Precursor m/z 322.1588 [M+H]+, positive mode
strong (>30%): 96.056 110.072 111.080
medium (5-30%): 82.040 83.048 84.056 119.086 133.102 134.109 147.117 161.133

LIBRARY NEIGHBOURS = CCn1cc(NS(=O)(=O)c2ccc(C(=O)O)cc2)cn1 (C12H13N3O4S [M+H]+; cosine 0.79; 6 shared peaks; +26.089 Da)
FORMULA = C16H23N3O2S
FRAGMENTS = 147.117 C11H15+; 133.102 C10H13+; 110.072 C5H8N3+; 96.056 C4H6N3+; 82.040 C3H4N3+
SMILES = CCn1ncnc1CS(=O)(=O)c1c(C)c(C)c(C)c(C)c1C
INSTRUMENT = Bruker timsTOF Pro 2
COLLISION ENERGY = 40 eV
CCS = 175.9
